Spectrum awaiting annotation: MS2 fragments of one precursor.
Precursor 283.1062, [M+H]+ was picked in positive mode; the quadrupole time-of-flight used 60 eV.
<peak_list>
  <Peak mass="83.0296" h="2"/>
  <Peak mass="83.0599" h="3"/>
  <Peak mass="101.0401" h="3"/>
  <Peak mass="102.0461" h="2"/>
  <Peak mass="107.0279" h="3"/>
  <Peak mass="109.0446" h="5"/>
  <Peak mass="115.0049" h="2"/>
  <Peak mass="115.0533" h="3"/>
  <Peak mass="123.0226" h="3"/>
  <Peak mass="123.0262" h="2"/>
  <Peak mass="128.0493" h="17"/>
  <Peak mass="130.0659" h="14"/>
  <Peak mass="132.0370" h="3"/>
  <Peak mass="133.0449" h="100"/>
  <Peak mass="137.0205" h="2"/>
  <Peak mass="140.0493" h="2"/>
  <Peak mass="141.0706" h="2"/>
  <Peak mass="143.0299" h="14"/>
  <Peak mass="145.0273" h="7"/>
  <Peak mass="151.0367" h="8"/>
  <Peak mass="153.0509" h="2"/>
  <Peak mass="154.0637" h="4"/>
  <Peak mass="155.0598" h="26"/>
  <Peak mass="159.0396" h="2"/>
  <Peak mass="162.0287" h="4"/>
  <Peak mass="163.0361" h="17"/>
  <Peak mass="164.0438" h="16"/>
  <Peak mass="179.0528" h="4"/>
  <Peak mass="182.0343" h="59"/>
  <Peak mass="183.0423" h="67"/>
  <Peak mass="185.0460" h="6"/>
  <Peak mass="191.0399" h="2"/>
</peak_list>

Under [M+H]+, neutral M equals 283.1062 - 1.0073 = 282.0989 Da.
Exam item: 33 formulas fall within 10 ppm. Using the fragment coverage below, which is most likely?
C14H13F3N2O +3.3 ppm, 96%
C7H10F4N8 +8.7 ppm, 98%
C13H15FN2O4 -9.4 ppm, 74%
The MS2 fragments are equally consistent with C14H13F3N2O and with C7H10F4N8; C14H13F3N2O is the formula (+3.3 ppm, RDBE 8).
Identify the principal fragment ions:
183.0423 C10H6F3+, loss of C4H8N2O
182.0343 C10H5F3+, loss of C4H9N2O
155.0598 C10H7N2+, loss of C4H7F3O
133.0449 C9H6F+, loss of C5H8F2N2O
128.0493 C9H6N+, loss of C5H8F3NO
Explained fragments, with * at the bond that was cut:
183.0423 *CC#Cc1cccc(C(F)(F)F)c1
182.0343 *CC#Cc1cccc(C(F)(F)F)c1
128.0493 *NCC#Cc1cccc(*)c1
Compound: FC(F)(F)c1cccc(C#CCNC(=O)NC2CC2)c1; Formula: C14H13F3N2O
